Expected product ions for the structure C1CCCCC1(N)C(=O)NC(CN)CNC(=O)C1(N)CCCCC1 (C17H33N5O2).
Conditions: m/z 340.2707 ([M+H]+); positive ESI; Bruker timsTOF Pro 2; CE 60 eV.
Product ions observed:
over 30%: m/z 98.0968 [C6H12N+]
5 to 30%: m/z 81.0702 [C6H9+], 100.0875 [C4H10N3+], 79.0543 [C6H7+]
up to 5%: m/z 109.0649 [C7H9O+]
CCS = 193.4
